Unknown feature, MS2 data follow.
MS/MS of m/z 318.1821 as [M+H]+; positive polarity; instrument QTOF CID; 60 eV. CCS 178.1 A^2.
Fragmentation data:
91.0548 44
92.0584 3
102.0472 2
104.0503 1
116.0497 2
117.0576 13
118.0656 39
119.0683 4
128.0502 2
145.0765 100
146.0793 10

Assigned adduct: [M+H]+. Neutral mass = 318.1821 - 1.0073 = 317.1748 Da.
Elemental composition C17H23N3O3 (+2.8 ppm, RDBE 8), picked from 23 formulas within 10 ppm.
Explaining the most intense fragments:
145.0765 C9H9N2+, loss of C8H15NO3
118.0656 C8H8N+, loss of C9H16N2O3
117.0576 C8H7N+, loss of C9H17N2O3
Portions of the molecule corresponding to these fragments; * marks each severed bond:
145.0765 *Cc1nn(C)c2ccccc12
The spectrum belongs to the C17H23N3O3 compound Cn1nc(CC(=O)N(CC(=O)O)CC(C)(C)C)c2ccccc21.
